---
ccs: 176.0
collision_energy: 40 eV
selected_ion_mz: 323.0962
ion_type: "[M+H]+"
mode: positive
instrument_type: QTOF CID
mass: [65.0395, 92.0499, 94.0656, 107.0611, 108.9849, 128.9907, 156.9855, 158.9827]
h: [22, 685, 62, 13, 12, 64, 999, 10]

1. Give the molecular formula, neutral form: C16H16ClFN2O2
2. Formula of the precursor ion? C16H17ClFN2O2+
3. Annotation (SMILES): COCCN(Cc1cccnc1)C(=O)c1ccc(Cl)cc1F
